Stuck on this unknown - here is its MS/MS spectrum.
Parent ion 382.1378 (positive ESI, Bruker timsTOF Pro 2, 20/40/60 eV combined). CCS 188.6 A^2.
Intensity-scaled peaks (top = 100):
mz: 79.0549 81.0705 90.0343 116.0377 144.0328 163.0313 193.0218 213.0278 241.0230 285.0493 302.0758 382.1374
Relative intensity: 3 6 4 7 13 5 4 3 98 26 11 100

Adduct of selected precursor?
[M+H]+
Formula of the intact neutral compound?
C18H18F3N3O3
Please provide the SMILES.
O=C(c1cccc(-c2noc(C(F)(F)F)n2)c1)N1CCOC2(CCCC2)C1
Best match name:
9-{3-[5-(trifluoromethyl)-1,2,4-oxadiazol-3-yl]benzoyl}-6-oxa-9-azaspiro[4.5]decane
